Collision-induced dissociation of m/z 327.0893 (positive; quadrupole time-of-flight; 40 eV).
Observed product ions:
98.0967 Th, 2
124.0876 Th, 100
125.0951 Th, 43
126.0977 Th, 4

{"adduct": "[M+H]+", "candidate_formulas": "C13H16Cl2N6 (+2.1 ppm), C14H13F3N4S (+2.2 ppm), C17H20Cl2O2 (-6.2 ppm), C10H20Cl2N6S (-8.3 ppm); 81 CHNOPSFCl formulas within 10 ppm", "formula": "C14H13F3N4S", "fragments": "125.0951 C6H11N3+; 124.0876 C6H10N3+", "groups": "nitrile, thioether, benzene ring, trifluoromethyl", "smiles": "CCc1nnc(CSc2ccc(C#N)c(C(F)(F)F)c2)n1C"}
